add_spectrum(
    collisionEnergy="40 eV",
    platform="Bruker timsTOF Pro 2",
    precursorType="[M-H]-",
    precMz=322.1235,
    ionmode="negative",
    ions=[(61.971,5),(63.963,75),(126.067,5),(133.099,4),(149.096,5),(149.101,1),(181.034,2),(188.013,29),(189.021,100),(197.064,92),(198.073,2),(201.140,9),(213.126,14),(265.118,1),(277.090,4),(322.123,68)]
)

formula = C15H21N3O3S
smiles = CC(C)(C)c1ccccc1S(=O)(=O)Nc1cnn(CCO)c1
name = 2-tert-butyl-N-[1-(2-hydroxyethyl)-1H-pyrazol-4-yl]benzene-1-sulfonamide
